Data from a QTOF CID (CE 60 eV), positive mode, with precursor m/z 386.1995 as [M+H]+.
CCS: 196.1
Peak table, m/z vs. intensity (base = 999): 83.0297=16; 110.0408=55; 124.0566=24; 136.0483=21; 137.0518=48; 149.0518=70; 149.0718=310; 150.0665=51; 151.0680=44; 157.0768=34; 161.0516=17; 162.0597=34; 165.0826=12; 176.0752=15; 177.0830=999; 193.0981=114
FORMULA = C20H24FN5O2
SMILES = CC1Cc2c(C(=O)NCCc3nc4c(F)cccc4n3C)nn(C)c2C(C)O1
